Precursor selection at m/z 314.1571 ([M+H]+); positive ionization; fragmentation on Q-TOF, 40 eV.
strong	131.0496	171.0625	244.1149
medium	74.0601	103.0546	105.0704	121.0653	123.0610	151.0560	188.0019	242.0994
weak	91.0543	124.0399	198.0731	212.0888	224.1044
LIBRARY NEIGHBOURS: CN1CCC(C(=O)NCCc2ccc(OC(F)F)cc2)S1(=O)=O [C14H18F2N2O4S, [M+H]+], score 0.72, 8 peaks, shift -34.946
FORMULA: C16H21F2NO3
FRAGMENTS: 244.1149 C12H16F2NO2+; 171.0625 C9H9F2O+; 131.0496 C9H7O+
DIAGNOSTIC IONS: 91.0543 = benzyl/tropylium
NAME: 2-[3-(difluoromethoxy)phenyl]-4-[(oxolan-3-yl)methyl]morpholine
SMILES: FC(F)Oc1cccc(C2CN(CC3CCOC3)CCO2)c1
